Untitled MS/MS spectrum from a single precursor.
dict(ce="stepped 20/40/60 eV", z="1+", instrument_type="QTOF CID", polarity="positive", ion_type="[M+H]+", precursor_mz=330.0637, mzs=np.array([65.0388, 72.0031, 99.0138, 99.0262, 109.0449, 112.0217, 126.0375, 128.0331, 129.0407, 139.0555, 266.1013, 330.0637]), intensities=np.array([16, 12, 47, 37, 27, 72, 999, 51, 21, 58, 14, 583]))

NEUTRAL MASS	329.0556
PRECURSOR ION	C14H17FNO3S2+
FRAGMENTS	139.0555 C8H8FO+, 126.0375 C6H8NS+, 112.0217 C5H6NS+
DIAGNOSTIC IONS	109.0449 = fluorobenzyl
FORMULA	C14H16FNO3S2
RDBE	7
GROUPS	methoxy, benzene ring, thiazole, aryl fluoride
SMILES	COc1ccc(F)cc1CS(=O)(=O)CCc1scnc1C
